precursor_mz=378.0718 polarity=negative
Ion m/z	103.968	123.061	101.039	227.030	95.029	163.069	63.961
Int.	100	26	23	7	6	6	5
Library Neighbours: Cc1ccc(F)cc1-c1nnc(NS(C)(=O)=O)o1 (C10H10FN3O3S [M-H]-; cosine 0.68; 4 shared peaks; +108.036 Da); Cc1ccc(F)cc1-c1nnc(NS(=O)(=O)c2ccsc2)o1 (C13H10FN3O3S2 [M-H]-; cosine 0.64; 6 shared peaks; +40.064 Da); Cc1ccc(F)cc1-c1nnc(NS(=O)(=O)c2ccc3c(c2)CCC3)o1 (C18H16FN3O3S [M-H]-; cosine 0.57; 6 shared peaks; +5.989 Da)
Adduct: [M-H]-
Neutral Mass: 379.0802
Formula: C17H15F2N3O3S
Fragments: 123.061 C8H8F-, 101.039 C8H5-, 95.029 C6H4F-
Groups: sulfonamide, benzene ring, aryl fluoride
Smiles: Cc1ccc(CS(=O)(=O)Nc2nnc(-c3cc(F)ccc3C)o2)cc1F
Instrument: Bruker timsTOF Pro 2
Collision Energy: 60 eV
Ccs: 194.4
